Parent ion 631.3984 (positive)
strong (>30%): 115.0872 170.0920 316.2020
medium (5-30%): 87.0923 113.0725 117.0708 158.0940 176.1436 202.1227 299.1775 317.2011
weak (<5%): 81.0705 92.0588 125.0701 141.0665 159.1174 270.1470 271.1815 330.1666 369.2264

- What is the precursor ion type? [2M+H]+
- Formula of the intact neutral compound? C18H25N3O2
- What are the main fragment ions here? 316.2020 C18H26N3O2+; 202.1227 C13H16NO+; 176.1436 C12H18N+; 170.0920 C7H12N3O2+; 158.0940 C6H12N3O2+; 115.0872 C5H11N2O+; 113.0725 C5H9N2O+; 87.0923 C4H11N2+
- Identify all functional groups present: lactam, urea, benzene ring
- Compound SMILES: O=C1CN(C(=O)NCCC2CC2Cc2ccccc2)CCCN1
- Instrument: Bruker timsTOF Pro 2
- Which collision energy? 40 eV
- Collision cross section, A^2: 246.6
